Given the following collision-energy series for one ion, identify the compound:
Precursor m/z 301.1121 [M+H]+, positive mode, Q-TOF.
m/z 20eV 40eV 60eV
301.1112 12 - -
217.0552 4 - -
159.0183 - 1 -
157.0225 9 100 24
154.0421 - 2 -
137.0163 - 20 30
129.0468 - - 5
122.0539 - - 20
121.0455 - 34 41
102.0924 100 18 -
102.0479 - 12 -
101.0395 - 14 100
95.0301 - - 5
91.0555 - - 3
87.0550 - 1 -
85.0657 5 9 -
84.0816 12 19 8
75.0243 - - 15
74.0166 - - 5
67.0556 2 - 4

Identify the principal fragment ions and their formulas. 157.0225 C8H7ClF+, 122.0539 C8H7F+, 121.0455 C8H6F+, 102.0924 C5H12NO+, 84.0816 C5H10N+. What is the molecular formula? C14H18ClFN2O2. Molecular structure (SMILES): c1(Cl)cc(F)ccc1C(C)NC(=O)NC1(CO)CCC1.
